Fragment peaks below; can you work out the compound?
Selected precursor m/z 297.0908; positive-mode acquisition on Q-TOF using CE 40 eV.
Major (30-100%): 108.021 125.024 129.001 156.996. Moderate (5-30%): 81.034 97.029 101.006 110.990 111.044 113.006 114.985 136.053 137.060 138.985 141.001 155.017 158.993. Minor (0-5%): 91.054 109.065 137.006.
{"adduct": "[M+H]+", "formula": "C13H16N2O4S", "smiles": "CCOc1ccc(S(=O)(=O)n2ccnc2)c(OCC)c1"}
